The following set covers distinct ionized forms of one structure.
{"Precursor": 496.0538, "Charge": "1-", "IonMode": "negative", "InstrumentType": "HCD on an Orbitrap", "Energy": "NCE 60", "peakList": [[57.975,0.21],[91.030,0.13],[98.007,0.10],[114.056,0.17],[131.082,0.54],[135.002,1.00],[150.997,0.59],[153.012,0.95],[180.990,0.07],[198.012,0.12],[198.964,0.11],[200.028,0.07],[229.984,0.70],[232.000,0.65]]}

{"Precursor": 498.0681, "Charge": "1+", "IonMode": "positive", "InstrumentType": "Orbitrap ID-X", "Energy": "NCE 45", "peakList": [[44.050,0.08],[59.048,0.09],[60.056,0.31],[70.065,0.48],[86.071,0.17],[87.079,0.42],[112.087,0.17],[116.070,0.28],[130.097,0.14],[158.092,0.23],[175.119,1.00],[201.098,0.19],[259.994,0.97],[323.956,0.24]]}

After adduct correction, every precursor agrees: 497.0611 from 496.0538 as [M-H]-; 497.0608 from 498.0681 as [M+H]+.
Based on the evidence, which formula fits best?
C17H19N7O5S3
Which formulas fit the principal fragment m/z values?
from the [M-H]- precursor, 198.964 C6H3N2O2S2-, 153.012 C6H5N2OS-, 150.997 C6H3N2OS-, 135.002 C6H3N2S-, 114.056 C5H8NO2-
Which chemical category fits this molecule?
Amino acids, peptides, and analogues
Predicted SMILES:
NC(N)=NCCCC(NC(=O)c1sccc1NS(=O)(=O)c1cccc2nsnc12)C(=O)O
